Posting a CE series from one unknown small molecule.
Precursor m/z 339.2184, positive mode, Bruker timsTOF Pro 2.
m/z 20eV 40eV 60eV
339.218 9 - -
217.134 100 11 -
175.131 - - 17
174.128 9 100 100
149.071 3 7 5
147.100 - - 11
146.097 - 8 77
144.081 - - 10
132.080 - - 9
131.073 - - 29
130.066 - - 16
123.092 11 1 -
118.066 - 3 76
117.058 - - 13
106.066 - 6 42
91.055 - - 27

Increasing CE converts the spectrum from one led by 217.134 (C13H17N2O+) to one led by 174.128 (C12H16N+).
Adduct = [M+H]+
Formula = C20H26N4O
Smiles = O=C(NCCc1ccccn1)NCc1ccccc1N1CCCCC1
